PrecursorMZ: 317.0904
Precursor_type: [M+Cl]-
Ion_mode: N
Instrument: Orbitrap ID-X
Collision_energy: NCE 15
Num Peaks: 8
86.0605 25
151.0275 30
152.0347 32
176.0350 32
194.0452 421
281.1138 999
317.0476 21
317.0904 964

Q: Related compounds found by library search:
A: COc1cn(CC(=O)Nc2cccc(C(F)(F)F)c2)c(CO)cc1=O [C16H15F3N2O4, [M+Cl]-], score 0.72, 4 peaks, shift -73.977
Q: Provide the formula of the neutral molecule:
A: C13H18N2O5
Q: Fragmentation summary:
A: 281.1138 C13H17N2O5-, 194.0452 C9H8NO4-, 176.0350 C9H6NO3-, 152.0347 C7H6NO3-
Q: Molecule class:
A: Benzene and substituted derivatives
Q: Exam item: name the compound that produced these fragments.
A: Corynecin III
Q: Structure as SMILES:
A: CC(C)C(=O)NC(CO)C(O)c1ccc([N+](=O)[O-])cc1
